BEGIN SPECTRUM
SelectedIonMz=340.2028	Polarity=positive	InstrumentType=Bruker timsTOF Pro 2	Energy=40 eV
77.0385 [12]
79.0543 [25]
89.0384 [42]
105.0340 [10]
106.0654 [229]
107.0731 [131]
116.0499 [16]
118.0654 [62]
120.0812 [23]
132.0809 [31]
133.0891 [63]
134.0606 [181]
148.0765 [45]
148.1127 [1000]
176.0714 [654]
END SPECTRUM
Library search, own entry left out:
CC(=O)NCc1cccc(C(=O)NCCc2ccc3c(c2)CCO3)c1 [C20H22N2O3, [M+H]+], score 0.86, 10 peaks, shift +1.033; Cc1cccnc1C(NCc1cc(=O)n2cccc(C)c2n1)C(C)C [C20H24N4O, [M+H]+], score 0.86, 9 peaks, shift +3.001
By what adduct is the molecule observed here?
[M+H]+
Theoretical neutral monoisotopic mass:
339.1947
Molecular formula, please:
C20H25N3O2
Major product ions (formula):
176.0714 C10H10NO2+, 148.1127 C10H14N+, 106.0654 C7H8N+
How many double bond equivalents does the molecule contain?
10
Which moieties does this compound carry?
amide; benzene ring; pyridine
Best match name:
4-(acetamidomethyl)-N-[2-methyl-1-(3-methylpyridin-2-yl)propyl]benzamide
Annotated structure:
CC(=O)NCc1ccc(C(=O)NC(c2ncccc2C)C(C)C)cc1
